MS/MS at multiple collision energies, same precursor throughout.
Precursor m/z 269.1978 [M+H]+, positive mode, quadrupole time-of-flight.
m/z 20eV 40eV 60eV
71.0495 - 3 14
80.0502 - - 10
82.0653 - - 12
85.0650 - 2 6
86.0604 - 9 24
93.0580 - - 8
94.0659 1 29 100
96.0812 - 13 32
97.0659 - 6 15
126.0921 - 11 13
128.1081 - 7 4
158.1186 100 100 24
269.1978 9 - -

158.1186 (C8H16NO2+) rules the low-energy spectrum, and 94.0659 (C6H8N+) rules the high-energy one.
Q: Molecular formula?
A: C13H24N4O2
Q: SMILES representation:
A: CCn1c(C)nnc1CN1CC(OC)CC1COC
